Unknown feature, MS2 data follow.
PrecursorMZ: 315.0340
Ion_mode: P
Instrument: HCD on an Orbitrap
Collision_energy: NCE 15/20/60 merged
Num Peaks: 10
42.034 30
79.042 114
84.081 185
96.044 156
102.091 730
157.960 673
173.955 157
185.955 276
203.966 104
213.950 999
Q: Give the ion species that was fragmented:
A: [M+H]+
Q: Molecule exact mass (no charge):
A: 314.0266
Q: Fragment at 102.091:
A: C5H12NO+
Q: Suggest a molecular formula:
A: C12H15BrN2O3
Q: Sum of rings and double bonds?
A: 6
Q: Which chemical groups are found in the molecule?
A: amide, alcohol, pyridine, aryl bromide
Q: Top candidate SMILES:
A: CCC1(O)CN(C(=O)Cn2cc(Br)ccc2=O)C1
Q: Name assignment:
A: 5-bromo-1-[2-(3-ethyl-3-hydroxyazetidin-1-yl)-2-oxoethyl]-1,2-dihydropyridin-2-one
